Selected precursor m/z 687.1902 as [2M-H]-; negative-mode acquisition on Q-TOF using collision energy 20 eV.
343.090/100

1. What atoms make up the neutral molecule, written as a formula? C15H15F3N2O4
2. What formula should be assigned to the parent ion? C30H29F6N4O8-
